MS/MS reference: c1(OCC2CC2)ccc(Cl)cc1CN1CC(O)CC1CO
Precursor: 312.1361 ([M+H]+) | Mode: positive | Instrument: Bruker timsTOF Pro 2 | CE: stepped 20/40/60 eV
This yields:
strong [above 30% of base peak]: 125.016 [C7H6Cl+] / 195.058 [C11H12ClO+] / 312.137 [C16H23ClNO3+]
medium [5-30%]: 103.055 / 132.058 / 139.032 [C8H8Cl+] / 141.011 [C7H6ClO+] / 145.066 [C10H9O+] / 153.011 [C8H6ClO+] / 159.081 [C11H11O+] / 160.089 / 167.027 [C9H8ClO+]
weak [below 5%]: 77.039 [C6H5+] / 116.071 [C5H10NO2+] / 131.050 [C9H7O+] / 131.087 [C10H11+] / 144.058
